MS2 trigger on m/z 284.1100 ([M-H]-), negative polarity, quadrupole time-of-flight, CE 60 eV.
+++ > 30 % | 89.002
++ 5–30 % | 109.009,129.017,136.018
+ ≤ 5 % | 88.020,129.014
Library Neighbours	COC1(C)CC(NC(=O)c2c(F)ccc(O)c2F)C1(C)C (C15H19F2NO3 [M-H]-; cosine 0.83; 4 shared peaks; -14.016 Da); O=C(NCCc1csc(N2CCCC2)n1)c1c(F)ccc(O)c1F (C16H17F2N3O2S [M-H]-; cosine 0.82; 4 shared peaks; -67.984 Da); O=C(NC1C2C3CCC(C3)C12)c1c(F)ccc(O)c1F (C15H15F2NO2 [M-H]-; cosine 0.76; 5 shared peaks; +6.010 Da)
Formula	C14H17F2NO3
Smiles	Fc1ccc(O)c(F)c1C(=O)NCCC1CCCCO1
